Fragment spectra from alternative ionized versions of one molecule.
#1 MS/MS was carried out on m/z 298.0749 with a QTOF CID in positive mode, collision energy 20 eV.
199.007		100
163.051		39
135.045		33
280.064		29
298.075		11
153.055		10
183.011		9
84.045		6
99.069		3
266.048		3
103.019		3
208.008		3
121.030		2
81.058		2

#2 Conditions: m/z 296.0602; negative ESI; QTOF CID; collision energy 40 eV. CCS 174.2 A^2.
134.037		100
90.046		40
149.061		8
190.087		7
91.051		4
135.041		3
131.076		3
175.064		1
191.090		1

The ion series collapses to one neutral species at 297.0676 from 298.0749 as [M+H]+, 297.0675 from 296.0602 as [M-H]-.
- What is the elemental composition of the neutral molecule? C13H15NO5S
- Top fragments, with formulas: from the [M+H]+ precursor, 280.064 C13H14NO4S+; 199.007 C8H7O4S+; 183.011 C8H7O3S+; 135.045 C8H7O2+; 84.045 C4H6NO+
- Top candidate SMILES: COC(=O)c1ccc(S(=O)(=O)CC(=O)NC2CC2)cc1
